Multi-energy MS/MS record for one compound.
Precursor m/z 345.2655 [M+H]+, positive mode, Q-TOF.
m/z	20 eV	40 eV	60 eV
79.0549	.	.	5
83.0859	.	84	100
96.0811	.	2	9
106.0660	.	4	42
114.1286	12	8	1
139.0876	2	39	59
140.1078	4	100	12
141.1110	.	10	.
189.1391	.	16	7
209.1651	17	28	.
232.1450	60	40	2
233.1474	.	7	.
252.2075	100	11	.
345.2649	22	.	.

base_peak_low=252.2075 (C14H26N3O+); base_peak_high=83.0859 (C6H11+)
Can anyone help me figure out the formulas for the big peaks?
252.2075 C14H26N3O+, 232.1450 C13H18N3O+, 209.1651 C12H21N2O+, 189.1391 C12H17N2+, 140.1078 C8H14NO+, 139.0876 C7H11N2O+, 114.1286 C7H16N+, 106.0660 C7H8N+
Neutral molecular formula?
C20H32N4O
Any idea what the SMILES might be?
CN(C(=O)NC1CCN(CCc2ccncc2)CC1)C1CCCCC1
Identity:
3-cyclohexyl-3-methyl-1-{1-[2-(pyridin-4-yl)ethyl]piperidin-4-yl}urea
